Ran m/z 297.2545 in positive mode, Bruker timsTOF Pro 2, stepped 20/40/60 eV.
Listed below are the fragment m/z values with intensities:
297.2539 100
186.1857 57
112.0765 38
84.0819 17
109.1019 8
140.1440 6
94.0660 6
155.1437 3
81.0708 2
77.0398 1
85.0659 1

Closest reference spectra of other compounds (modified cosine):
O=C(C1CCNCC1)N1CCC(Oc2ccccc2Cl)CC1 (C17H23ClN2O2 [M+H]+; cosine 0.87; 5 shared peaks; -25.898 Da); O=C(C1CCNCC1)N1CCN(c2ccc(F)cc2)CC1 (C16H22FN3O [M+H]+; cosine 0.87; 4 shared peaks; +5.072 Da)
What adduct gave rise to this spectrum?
[M+H]+
What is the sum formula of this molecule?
C17H32N2O2
Interpreted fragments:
186.1857 C11H24NO+; 112.0765 C6H10NO+; 84.0819 C5H10N+
Q: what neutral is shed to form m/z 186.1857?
C6H9NO
Key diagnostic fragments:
84.0819 = tetrahydropyridinium (piperidine type)
Deduced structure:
CCOC1CC(N(C)C(=O)C2CCNCC2)C1(CC)CC
